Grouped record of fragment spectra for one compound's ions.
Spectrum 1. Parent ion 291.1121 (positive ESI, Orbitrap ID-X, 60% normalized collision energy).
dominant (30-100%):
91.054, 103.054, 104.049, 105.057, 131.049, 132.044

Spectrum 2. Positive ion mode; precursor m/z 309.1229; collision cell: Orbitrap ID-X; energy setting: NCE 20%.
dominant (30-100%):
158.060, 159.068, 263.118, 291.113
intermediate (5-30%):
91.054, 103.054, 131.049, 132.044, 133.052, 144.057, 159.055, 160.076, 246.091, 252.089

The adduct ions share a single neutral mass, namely 308.1154 from 291.1121 as [M+H-H2O]+, 308.1156 from 309.1229 as [M+H]+.
Formula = C18H16N2O3
Fragments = from the [M+H-H2O]+ precursor, 132.044 C8H6NO+; 131.049 C9H7O+; 104.049 C7H6N+; 103.054 C8H7+; 91.054 C7H7+
Smiles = C#CCOc1ccccc1C=NNC(=O)C(O)c1ccccc1
